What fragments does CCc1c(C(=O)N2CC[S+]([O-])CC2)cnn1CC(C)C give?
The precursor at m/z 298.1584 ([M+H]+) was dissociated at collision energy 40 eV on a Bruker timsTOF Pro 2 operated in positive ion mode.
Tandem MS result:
123.0557	100
179.1182	15
141.0662	7
95.0608	4
97.0767	3
Collision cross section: 171.1
